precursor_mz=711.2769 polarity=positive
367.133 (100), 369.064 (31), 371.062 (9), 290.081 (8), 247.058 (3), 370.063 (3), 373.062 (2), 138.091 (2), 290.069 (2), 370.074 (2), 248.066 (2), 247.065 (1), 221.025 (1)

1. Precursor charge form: [2M+Na]+
2. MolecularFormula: C18H18F2N4O
3. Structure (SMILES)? Cc1cc(C)n2nc(C)c(C(=O)N(C)Cc3ccc(F)c(F)c3)c2n1
4. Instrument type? Bruker timsTOF Pro 2
5. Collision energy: 60 eV
6. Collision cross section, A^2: 254.0
